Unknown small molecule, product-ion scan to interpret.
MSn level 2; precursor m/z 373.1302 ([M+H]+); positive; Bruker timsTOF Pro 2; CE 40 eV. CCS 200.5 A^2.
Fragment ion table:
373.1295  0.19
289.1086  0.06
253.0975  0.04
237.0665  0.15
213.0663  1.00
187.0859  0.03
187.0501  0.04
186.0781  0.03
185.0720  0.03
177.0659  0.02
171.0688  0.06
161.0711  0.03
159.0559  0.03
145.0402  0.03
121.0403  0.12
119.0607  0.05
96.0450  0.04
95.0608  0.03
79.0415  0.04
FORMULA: C21H16N4O3
GROUPS: amide; benzene ring; pyridine
SMILES: c1(-c2noc(C)c2C(=O)Nc2ccc(Oc3ccncc3)cc2)ccncc1
